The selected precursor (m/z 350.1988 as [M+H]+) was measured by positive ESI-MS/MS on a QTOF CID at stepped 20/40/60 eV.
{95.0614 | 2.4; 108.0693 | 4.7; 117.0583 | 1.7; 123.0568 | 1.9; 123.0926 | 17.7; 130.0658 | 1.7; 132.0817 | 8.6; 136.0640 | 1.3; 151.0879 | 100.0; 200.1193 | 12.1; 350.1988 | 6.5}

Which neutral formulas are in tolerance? C19H28ClN3O (-1.6 ppm), C14H28ClF4N3 (+2.1 ppm), C20H23N5O (+3.6 ppm), C17H29F2NO2S (+8.1 ppm), C14H28ClN5O3 (+9.9 ppm); 27 CHNOPSFCl formulas within 10 ppm. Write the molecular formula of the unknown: C20H23N5O. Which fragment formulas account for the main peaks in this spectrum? 200.1193 C12H14N3+; 151.0879 C8H11N2O+; 132.0817 C9H10N+; 123.0926 C7H11N2+; 108.0693 C6H8N2+. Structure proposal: CCc1cc(CC(=O)N2CC(n3cccn3)Cc3ccccc32)n(C)n1.
